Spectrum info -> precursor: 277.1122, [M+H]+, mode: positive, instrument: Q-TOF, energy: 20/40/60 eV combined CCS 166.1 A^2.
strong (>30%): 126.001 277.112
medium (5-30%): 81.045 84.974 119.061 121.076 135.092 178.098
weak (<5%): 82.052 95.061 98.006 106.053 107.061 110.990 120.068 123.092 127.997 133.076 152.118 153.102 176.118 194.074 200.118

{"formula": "C13H16N4OS", "groups": "amide; imidazole", "name": "N-({5H,6H,7H,8H-imidazo[1,2-a]pyridin-6-yl}methyl)-3-methyl-1,2-thiazole-4-carboxamide", "smiles": "Cc1nscc1C(=O)NCC1CCc2nccn2C1"}
